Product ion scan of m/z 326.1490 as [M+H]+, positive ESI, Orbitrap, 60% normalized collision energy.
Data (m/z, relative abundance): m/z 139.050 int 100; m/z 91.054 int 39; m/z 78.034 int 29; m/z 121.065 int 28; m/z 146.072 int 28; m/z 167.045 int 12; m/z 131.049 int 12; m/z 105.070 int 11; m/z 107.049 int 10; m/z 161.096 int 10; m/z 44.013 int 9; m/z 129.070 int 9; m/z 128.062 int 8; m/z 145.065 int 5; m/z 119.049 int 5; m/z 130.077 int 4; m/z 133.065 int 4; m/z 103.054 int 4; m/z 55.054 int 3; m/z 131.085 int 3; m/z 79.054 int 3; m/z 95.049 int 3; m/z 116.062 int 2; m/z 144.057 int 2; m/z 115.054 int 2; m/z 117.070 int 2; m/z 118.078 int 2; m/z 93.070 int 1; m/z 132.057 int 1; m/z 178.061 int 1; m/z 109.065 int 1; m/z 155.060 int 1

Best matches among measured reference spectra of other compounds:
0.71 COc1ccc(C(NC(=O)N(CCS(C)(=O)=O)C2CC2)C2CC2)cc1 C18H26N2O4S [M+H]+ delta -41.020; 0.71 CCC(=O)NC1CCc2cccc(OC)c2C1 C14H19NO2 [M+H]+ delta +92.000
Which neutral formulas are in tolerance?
C10H23N5O5S (-0.8 ppm), C13H28ClN3S2 (+1.2 ppm), C18H19N3O3 (-2.8 ppm), C12H24ClN3O5 (+3.9 ppm), C11H19N9OS (-4.9 ppm); 20 CHNOPSFCl formulas within 5 ppm
Elemental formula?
C18H19N3O3
Groups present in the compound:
amide, methoxy, benzene ring, pyridine, pyrrolidine
Resolved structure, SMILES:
COc1ccc(C2CCN(C(=O)c3ccc(C(N)=O)cn3)C2)cc1
